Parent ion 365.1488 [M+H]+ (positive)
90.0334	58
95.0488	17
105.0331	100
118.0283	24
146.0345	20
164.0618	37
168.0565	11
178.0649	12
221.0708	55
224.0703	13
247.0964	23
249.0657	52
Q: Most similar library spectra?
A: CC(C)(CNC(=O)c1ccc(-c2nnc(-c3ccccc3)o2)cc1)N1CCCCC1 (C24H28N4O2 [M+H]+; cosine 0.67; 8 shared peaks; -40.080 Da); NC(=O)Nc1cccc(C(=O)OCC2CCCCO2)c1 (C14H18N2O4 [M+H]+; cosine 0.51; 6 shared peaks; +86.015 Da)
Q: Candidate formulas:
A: C15H21N6O3P (+0.7 ppm), C13H25Cl2F3N4 (+1.9 ppm), C21H20N2O4 (-2.2 ppm), C20H23F2O2P (+3.2 ppm), C15H26Cl2N4O2 (-4.8 ppm); 45 CHNOPSFCl formulas within 5 ppm
Q: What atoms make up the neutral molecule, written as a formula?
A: C21H20N2O4
Q: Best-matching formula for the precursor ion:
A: C21H21N2O4+
Q: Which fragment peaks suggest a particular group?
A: 105.0331 = benzoyl
Q: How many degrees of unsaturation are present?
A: 13
Q: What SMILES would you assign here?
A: C(=O)(OCC(=O)C(C)(C)C)c1cccc(-c2nnc(-c3ccccc3)o2)c1
Q: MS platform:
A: Orbitrap ID-X
Q: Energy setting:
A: NCE 60
